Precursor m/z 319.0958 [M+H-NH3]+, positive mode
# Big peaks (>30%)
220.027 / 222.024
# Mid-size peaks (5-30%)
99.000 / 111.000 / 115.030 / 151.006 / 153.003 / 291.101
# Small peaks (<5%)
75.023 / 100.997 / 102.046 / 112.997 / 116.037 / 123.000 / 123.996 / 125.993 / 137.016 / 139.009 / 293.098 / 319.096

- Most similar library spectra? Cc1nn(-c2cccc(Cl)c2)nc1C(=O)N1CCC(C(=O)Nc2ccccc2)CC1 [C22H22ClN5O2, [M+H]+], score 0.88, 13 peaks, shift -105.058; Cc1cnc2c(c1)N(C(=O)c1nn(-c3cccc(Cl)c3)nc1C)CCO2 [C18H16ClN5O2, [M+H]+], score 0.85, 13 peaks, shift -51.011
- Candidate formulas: C15H18ClN5O2 (+0.5 ppm), C14H22ClNO6 (+4.5 ppm), C11H13F4N7O (+9.9 ppm); 69 CHNOPSFCl formulas within 10 ppm
- Formula: C15H18ClN5O2
- In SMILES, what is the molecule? Cc1nn(-c2cccc(Cl)c2)nc1C(=O)N(CC(N)=O)C(C)C
- MS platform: Bruker timsTOF Pro 2
- Which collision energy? 20/40/60 eV combined
- CCS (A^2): 175.2
